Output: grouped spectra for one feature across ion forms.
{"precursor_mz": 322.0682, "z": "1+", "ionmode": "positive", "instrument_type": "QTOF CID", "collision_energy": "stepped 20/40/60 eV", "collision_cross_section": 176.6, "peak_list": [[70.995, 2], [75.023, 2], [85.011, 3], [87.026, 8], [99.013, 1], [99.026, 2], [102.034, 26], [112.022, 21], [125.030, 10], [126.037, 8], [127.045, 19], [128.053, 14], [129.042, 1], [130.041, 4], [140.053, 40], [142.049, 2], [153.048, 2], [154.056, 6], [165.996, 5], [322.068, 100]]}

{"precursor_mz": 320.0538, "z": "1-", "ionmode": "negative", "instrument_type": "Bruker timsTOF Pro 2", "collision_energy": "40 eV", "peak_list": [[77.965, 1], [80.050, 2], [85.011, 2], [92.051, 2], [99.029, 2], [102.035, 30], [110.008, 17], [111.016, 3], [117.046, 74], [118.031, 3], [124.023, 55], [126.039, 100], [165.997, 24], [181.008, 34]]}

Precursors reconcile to 321.0609 from 322.0682 as [M+H]+, 321.0611 from 320.0538 as [M-H]-.
Question: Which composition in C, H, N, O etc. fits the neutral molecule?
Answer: C14H15N3O2S2
Question: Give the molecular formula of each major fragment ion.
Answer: from the [M-H]- precursor, 181.008 C7H5N2O2S-, 165.997 C7H4NO2S-, 126.039 C6H8NS-, 124.023 C6H6NS-, 102.035 C7H4N-
Question: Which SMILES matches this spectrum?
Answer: CCc1cnc(CCNS(=O)(=O)c2cccc(C#N)c2)s1
